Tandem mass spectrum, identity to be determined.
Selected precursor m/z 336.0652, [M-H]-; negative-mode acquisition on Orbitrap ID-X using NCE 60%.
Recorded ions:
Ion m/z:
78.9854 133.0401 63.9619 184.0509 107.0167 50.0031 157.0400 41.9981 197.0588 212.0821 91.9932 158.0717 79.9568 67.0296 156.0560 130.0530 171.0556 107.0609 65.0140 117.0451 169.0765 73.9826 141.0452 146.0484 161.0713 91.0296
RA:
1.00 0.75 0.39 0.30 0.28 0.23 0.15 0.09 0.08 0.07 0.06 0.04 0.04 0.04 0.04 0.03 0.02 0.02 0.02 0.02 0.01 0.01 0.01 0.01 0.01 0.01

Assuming [M-H]-, what neutral mass results? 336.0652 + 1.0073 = 337.0725 Da.
45 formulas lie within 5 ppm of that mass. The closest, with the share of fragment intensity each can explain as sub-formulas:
C9H16ClN7O3S +0.3 ppm, 95%
C9H15F4N3O4S +1.6 ppm, 70%
C12H17F2N3O2S2 -1.6 ppm, 80%
C14H15N3O5S -2.3 ppm, 100%
C13H21FNO2PS2 -3.1 ppm, 65%
On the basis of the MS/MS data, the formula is C14H15N3O5S (-2.3 ppm; 9 rings and double bonds).
Proposed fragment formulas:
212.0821 C12H10N3O-, loss of C2H4O4S
184.0509 C10H6N3O-, loss of C4H8O4S
158.0717 C9H8N3-, loss of C5H6O5S
157.0400 C9H5N2O-, loss of C5H9NO4S
107.0167 C3H7O2S-, loss of C11H7N3O3
78.9854 CH3O2S-, loss of C13H11N3O3
63.9619 O2S-, loss of C14H14N3O3
50.0031 C3N-, loss of C11H14N2O5S
41.9981 CNO-, loss of C13H14N2O4S; cyanate
Cleaved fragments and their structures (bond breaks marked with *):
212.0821 *c1ccn(-c2cccc(NC(=O)C(*)C)c2)n1
158.0717 *Nc1cccc(-n2ccc(*)n2)c1
107.0167 *C(C)S(C)(=O)=O
78.9854 *S(C)(=O)=O
All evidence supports C14H15N3O5S with the connectivity c1ccc(NC(=O)C(C)S(C)(=O)=O)cc1-n1ccc(C(=O)O)n1.
